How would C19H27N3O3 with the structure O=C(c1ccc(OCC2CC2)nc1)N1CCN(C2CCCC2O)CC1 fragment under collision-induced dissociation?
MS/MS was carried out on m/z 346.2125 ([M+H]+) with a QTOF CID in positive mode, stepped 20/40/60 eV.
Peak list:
HIGH (30-100%) at m/z 122.024 [C6H4NO2+],176.071 [C10H10NO2+],346.213 [C19H28N3O3+].
MID (5-30%) at m/z 94.029 [C5H4NO+].
LOW (0-5%) at m/z 153.139 [C9H17N2+],169.134 [C9H17N2O+].
